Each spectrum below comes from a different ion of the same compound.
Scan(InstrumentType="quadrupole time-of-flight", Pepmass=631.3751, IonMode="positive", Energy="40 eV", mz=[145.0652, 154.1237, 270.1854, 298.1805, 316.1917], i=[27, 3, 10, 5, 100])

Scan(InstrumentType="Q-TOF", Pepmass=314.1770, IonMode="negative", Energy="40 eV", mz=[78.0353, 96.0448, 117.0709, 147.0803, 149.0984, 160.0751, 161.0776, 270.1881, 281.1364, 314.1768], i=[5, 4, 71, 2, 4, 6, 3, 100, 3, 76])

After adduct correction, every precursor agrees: 315.1839 from 631.3751 as [2M+H]+; 315.1843 from 314.1770 as [M-H]-.
Provide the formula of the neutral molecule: C19H25NO3. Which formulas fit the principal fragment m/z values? from the [2M+H]+ precursor, 316.1917 C19H26NO3+, 298.1805 C19H24NO2+, 270.1854 C18H24NO+, 154.1237 C9H16NO+, 145.0652 C10H9O+. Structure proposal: CC(C)(C(=O)O)C1CCCN(C(=O)c2cccc(C3CC3)c2)C1.
